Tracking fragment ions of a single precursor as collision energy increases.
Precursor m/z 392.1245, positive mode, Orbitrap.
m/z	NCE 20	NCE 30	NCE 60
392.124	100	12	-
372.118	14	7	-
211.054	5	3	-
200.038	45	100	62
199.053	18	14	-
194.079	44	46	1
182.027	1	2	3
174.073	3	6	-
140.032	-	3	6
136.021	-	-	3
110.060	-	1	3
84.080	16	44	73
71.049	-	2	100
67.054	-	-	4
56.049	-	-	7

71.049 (C4H7O+) becomes the base peak at high energy, while 392.124 (C16H21F3N3O3S+) holds that role at low energy.
Adduct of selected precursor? [M+H]+. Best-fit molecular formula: C16H20F3N3O3S. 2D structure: O=C(NC1CCN(C(=O)CC(F)(F)F)CC1)c1csc(C2CCCO2)n1.
